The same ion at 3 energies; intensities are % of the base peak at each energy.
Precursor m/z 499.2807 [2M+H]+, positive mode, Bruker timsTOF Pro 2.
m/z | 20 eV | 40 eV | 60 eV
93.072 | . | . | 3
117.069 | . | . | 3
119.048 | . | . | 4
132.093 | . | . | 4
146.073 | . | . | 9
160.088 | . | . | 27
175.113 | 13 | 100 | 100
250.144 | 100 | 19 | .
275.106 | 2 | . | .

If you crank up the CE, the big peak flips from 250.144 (C14H20NO3+) to 175.113 (C12H15O+).
Fragments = 250.144 C14H20NO3+, 175.113 C12H15O+, 160.088 C11H12O+
Formula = C14H19NO3
Smiles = COc1ccc2c(c1)CCCC2CNC(=O)CO
